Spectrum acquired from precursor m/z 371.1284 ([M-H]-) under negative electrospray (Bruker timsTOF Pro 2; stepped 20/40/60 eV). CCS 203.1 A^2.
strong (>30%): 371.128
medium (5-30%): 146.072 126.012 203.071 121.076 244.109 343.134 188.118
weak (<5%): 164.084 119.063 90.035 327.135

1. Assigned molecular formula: C19H21ClN4O2
2. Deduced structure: O=C(NC1CCCN(c2ccccc2Cl)C1=O)c1[nH]nc2c1CCCC2
